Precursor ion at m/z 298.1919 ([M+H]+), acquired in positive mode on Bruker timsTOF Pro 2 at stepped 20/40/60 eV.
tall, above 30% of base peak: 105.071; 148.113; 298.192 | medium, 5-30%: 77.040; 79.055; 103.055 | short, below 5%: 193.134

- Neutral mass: 297.1841
- Give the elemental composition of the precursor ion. C18H24N3O+
- Which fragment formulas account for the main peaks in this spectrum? 148.113 C10H14N+; 105.071 C8H9+; 103.055 C8H7+; 79.055 C6H7+; 77.040 C6H5+
- Label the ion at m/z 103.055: C8H7+
- Loss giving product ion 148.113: C8H10N2O
- Do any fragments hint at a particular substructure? 77.040 = phenyl
- Assigned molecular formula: C18H23N3O
- Total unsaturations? 9
- Which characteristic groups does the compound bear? amide, tertiary amine, benzene ring, pyridine
- Best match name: 2-[methyl(2-phenylethyl)amino]-N-[2-(pyridin-2-yl)ethyl]acetamide
- Proposed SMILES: C(Cc1ccccc1)N(C)CC(=O)NCCc1ccccn1
